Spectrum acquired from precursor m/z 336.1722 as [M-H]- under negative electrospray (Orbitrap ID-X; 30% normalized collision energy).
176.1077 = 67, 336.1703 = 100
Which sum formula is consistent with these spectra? C20H23N3O2
Assigned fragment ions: 176.1077 C11H14NO-
Ring/double-bond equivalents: 11
Molecular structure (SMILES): CC1=NN(C(=O)c2ccc(C(C)(C)C)cc2)C(O)(c2cccnc2)C1
